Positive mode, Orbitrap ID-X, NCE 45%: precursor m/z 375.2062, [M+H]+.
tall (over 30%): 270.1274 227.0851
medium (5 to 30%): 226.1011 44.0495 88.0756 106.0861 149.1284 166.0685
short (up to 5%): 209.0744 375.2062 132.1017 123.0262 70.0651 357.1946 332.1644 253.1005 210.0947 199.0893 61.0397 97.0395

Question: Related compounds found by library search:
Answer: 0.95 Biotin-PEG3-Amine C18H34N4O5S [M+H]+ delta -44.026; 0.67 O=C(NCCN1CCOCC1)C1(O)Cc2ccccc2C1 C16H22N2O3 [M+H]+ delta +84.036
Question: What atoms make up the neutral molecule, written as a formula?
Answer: C16H30N4O4S
Question: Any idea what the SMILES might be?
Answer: N1C(=O)NC2CSC(CCCCC(=O)NCCOCCOCCN)C12
